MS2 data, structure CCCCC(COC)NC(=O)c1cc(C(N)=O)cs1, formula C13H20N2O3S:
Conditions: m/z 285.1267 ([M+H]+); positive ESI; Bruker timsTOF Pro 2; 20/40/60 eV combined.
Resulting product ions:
mz[68.9789]=3
mz[70.0284]=3 C3H4NO+
mz[82.9945]=7 C4H3S+
mz[83.0853]=3 C6H11+
mz[86.9896]=3
mz[95.0124]=5 C5H3O2+
mz[98.0059]=3 C4H4NS+
mz[107.9896]=2 C5H2NS+
mz[110.9899]=19 C5H3OS+
mz[120.0078]=5
mz[126.0008]=4 C5H4NOS+
mz[135.9855]=12 C6H2NOS+
mz[153.9962]=100 C6H4NO2S+
mz[155.9924]=6
mz[171.0230]=6 C6H7N2O2S+
mz[253.1011]=76 C12H17N2O2S+
mz[285.1260]=7 C13H21N2O3S+
Collision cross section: 169.4
